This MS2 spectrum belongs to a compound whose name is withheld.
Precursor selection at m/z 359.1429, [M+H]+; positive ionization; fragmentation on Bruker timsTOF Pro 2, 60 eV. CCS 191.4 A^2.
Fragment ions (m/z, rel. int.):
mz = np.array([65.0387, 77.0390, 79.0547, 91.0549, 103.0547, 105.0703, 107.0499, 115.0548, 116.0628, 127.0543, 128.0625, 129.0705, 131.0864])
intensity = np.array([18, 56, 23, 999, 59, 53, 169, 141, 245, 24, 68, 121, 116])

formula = C19H22N2O3S
groups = sulfone, urea, benzene ring
smiles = CS(=O)(=O)c1ccc(CNC(=O)NC2CC(c3ccccc3)C2)cc1
